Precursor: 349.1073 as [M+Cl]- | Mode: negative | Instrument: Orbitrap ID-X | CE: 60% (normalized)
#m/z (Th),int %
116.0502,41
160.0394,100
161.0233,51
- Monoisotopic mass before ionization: 314.1379
- What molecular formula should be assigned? C16H18N4O3
- Inferred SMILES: O=C(CNC(=O)c1ccccc1)Nc1cnn(C2CCOC2)c1
